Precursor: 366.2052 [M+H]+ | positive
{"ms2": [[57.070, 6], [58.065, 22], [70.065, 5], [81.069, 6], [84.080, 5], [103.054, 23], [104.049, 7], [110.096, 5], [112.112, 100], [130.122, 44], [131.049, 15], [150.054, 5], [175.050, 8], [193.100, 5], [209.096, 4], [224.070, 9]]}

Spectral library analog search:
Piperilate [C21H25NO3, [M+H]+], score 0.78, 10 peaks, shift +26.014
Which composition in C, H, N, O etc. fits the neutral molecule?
C23H27NO3
What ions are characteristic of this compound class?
84.080 = tetrahydropyridinium (piperidine type), 57.070 = butyl cation
RDBE:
11
Can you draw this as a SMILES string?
CN1CCCCC1COC(=O)C1(O)c2ccccc2CCc2ccccc21
Compound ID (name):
(1-methyl-2-piperidinyl)methyl 5-hydroxy-10,11-dihydro-5H-dibenzo[a,d]cycloheptene-5-carboxylate
Which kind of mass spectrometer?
Orbitrap ID-X
Which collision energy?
60% (normalized)
